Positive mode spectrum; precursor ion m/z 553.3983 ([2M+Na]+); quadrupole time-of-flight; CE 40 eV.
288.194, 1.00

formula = C16H27NO2
